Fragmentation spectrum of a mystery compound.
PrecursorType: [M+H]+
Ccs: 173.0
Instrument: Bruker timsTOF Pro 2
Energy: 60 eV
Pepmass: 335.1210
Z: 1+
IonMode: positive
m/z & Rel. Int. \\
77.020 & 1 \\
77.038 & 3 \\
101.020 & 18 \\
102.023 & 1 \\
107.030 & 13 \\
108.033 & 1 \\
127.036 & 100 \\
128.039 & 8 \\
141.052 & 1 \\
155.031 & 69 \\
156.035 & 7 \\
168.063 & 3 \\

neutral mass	334.1129
fragments	155.031 C8H5F2O+, 127.036 C7H5F2+, 107.030 C7H4F+
diagnostic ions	77.038 = phenyl
formula	C17H16F2N2O3
rdbe	10
smiles	COC(=O)CN(C(=O)c1cc(C)c(F)cc1F)c1cccc(C)n1
